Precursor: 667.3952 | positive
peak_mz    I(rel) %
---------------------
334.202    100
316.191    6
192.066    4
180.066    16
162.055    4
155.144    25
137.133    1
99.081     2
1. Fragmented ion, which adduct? [2M+H]+
2. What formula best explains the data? C19H27NO4
3. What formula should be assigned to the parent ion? C38H55N2O8+
4. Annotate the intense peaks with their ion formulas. 334.202 C19H28NO4+; 180.066 C9H10NO3+; 155.144 C10H19O+
5. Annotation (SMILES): CC(C)(C)C1OCCCC1CNC(=O)Cc1cccc(C(=O)O)c1
6. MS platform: Bruker timsTOF Pro 2
7. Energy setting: 40 eV
8. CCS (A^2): 263.0
